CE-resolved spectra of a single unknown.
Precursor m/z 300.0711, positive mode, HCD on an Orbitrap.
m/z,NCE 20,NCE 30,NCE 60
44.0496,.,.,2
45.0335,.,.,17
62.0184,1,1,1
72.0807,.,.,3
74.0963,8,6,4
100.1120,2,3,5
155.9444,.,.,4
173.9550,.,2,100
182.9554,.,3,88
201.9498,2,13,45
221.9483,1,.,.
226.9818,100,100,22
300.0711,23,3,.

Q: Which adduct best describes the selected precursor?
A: [M+H]+
Q: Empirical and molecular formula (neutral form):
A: C12H18BrN3O
Q: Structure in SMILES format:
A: CCN(CC)CCNC(=O)c1ccc(Br)cn1
